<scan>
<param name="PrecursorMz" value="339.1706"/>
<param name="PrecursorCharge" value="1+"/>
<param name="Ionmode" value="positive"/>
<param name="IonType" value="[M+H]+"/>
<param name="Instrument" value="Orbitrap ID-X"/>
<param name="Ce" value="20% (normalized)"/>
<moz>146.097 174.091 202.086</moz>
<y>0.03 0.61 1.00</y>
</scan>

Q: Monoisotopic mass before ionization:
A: 338.1630
Q: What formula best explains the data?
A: C20H22N2O3
Q: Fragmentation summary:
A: 202.086 C12H12NO2+, 174.091 C11H12NO+, 146.097 C10H12N+
Q: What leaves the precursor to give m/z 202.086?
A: C8H11NO
Q: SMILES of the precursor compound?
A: O=C(CN1C(=O)CCCc2ccccc21)NCCOc1ccccc1
